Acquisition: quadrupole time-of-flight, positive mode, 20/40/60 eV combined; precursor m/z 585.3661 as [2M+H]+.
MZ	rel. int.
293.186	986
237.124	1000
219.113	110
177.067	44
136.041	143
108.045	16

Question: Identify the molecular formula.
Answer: C16H24N2O3
Question: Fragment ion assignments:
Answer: 293.186 C16H25N2O3+; 237.124 C12H17N2O3+; 136.041 C7H6NO2+
Question: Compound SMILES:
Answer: Cc1cc(C(=O)N2CCC(OC(C)(C)C)CC2)cc(O)n1
Question: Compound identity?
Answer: 4-[4-(tert-butoxy)piperidine-1-carbonyl]-6-methylpyridin-2-ol
